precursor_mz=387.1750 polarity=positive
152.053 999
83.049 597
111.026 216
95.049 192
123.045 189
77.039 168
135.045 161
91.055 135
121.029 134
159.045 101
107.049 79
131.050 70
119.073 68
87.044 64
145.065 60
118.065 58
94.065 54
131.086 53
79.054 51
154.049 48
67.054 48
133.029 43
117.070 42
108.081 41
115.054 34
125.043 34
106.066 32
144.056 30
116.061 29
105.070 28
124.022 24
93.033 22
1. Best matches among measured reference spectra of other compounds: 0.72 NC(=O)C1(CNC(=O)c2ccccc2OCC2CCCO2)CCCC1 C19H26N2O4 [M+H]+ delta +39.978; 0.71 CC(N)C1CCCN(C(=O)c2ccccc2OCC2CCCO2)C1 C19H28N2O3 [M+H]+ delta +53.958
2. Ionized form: [M+H]+
3. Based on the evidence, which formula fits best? C21H26N2O3S
4. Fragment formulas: 152.053 C8H10NS+; 135.045 C8H7O2+; 123.045 C7H7O2+; 121.029 C7H5O2+; 95.049 C6H7O+; 91.055 C7H7+; 83.049 C5H7O+; 77.039 C6H5+
5. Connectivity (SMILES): CN(Cc1nc2c(s1)CCCC2)C(=O)c1ccccc1OCC1CCCO1
6. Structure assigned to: N-methyl-2-[(oxolan-2-yl)methoxy]-N-[(4,5,6,7-tetrahydro-1,3-benzothiazol-2-yl)methyl]benzamide
7. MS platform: Bruker timsTOF Pro 2
8. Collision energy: 60 eV
9. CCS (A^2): 187.8
